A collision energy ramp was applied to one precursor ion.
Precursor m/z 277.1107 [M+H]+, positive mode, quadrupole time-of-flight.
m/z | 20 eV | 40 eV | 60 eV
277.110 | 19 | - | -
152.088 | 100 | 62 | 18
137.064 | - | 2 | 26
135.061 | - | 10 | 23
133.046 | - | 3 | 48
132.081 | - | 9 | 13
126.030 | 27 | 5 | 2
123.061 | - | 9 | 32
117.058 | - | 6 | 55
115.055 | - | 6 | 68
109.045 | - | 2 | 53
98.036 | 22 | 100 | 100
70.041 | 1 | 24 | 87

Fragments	152.088 C9H11FN+, 137.064 C8H8FN+, 135.061 C9H8F+, 133.046 C9H6F+, 126.030 C4H4N3O2+, 123.061 C8H8F+, 109.045 C7H6F+, 70.041 C2H4N3+
Formula	C13H13FN4O2
Name	4-[2-(8-fluoro-1,2,3,4-tetrahydroisoquinolin-2-yl)-2-oxoethyl]-4,5-dihydro-1H-1,2,4-triazol-5-one
Smiles	O=C(Cn1cn[nH]c1=O)N1CCc2cccc(F)c2C1
